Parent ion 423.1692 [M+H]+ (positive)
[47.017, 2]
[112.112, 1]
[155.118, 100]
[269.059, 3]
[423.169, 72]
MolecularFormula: C19H26N4O5S. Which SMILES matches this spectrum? CCN1CCCC1CNC(=O)c1nc(CCS(=O)(=O)c2ccc(OC)cc2)no1. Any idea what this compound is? N-[(1-ETHYLPYRROLIDIN-2-YL)METHYL]-3-[2-(4-METHOXYBENZENESULFONYL)ETHYL]-1,2,4-OXADIAZOLE-5-CARBOXAMIDE. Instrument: Orbitrap ID-X. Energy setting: NCE 20%.
